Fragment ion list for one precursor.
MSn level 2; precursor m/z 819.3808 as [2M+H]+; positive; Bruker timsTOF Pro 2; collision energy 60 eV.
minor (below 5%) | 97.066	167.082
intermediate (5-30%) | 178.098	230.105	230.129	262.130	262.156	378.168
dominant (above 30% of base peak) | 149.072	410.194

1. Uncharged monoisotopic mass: 409.1862
2. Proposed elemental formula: C20H23N7O3
3. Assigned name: 3-{4-methoxy-4-[3-(pyrazin-2-yl)-1,2,4-oxadiazol-5-yl]piperidine-1-carbonyl}-4,5,6,7-tetrahydro-2H-indazole
4. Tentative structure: o1nc(-c2cnccn2)nc1C1(OC)CCN(C(=O)c2[nH]nc3c2CCCC3)CC1
